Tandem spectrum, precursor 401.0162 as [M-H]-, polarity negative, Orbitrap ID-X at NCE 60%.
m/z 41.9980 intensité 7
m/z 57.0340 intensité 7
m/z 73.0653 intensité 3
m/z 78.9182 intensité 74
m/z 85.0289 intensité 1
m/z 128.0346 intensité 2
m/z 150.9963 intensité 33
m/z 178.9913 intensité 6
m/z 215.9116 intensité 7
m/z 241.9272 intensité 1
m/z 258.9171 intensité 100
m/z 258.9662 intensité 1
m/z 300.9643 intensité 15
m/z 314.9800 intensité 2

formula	C15H19BrN2O4S
smiles	Cc1c(Br)sc2[nH]c(=O)n(C(C)(C)C(=O)OC(C)(C)C)c(=O)c12
